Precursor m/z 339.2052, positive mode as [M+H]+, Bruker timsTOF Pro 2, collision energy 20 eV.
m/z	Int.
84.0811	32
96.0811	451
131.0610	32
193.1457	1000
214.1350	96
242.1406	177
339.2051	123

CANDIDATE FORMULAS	C15H31ClN2O4 (+2.0 ppm), C11H24F2N8O2 (-3.3 ppm), C17H22N8 (+3.5 ppm); 28 CHNOPSFCl formulas within 10 ppm
FORMULA	C17H22N8
FRAGMENTS	242.1406 C13H16N5+; 193.1457 C10H17N4+; 131.0610 C8H7N2+; 96.0811 C6H10N+; 84.0811 C5H10N+
SMILES	Cc1nc(C)n(CC2CCCN2Cc2nnnn2-c2ccccc2)n1
NAME	5-({2-[(3,5-dimethyl-1H-1,2,4-triazol-1-yl)methyl]pyrrolidin-1-yl}methyl)-1-phenyl-1H-1,2,3,4-tetrazole
